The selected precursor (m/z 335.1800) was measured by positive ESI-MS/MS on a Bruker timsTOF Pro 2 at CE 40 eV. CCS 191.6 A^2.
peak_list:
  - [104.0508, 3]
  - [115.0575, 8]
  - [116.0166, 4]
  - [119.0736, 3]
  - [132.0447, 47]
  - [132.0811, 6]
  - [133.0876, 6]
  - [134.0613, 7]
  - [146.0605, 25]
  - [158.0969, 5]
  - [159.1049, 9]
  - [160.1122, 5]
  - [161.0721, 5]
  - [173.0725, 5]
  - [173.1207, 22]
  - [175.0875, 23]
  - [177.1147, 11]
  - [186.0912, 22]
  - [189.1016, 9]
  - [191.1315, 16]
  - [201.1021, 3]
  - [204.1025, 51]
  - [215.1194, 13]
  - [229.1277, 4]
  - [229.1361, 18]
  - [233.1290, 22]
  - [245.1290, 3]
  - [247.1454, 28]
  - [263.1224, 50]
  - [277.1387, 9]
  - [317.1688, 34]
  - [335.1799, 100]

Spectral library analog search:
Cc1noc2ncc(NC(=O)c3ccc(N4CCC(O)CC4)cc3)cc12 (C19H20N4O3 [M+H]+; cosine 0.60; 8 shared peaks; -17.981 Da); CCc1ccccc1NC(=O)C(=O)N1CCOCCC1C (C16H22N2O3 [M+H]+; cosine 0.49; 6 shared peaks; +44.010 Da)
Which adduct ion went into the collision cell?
[M+H]+
Exact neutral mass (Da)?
334.1715
Q: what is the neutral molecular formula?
C18H26N2O2S
Proposed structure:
CCCC1SCCN1C(=O)c1ccc(N2CCC(O)CC2)cc1
